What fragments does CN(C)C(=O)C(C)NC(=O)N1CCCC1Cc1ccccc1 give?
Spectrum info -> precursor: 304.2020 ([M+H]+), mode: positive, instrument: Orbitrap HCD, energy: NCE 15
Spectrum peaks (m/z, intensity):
strong (>30%): 188.1071 [C12H14NO+] 231.1495 [C14H19N2O+] 259.1443 [C15H19N2O2+]
